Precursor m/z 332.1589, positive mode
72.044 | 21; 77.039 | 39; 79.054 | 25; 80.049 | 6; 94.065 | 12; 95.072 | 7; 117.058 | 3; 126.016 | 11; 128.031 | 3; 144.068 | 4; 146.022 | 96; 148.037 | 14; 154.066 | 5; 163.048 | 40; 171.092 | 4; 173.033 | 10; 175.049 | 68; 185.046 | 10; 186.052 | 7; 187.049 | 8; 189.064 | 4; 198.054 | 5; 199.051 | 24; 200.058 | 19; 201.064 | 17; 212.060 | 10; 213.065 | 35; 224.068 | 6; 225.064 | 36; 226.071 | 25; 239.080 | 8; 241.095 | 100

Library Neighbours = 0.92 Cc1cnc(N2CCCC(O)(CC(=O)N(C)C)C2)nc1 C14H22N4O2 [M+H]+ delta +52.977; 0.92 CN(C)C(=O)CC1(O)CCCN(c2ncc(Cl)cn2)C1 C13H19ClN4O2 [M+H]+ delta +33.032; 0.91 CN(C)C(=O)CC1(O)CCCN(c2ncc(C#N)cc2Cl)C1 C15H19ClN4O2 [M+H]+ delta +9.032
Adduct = [M+H]+
Candidate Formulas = C13H25F3NO3P (-2.4 ppm), C15H20F3N3O2 (+2.6 ppm), C10H21N9O2S (-6.9 ppm), C14H22FN3O5 (-8.2 ppm); 45 CHNOPSFCl formulas within 10 ppm
Formula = C15H20F3N3O2
Smiles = CN(C)C(=O)CC1(O)CCCN(c2ccc(C(F)(F)F)cn2)C1
Instrument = Bruker timsTOF Pro 2
Collision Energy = 60 eV
Ccs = 170.4
